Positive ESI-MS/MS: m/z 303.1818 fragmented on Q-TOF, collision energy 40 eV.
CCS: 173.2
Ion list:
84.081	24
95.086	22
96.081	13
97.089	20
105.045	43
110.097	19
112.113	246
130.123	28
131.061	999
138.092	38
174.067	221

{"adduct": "[M+H]+", "formula": "C16H22N4O2", "groups": "alcohol, urea, pyridine, pyrrolidine, imidazole", "smiles": "CC(C)(O)C1CCCN1C(=O)NCc1cn2ccccc2n1"}
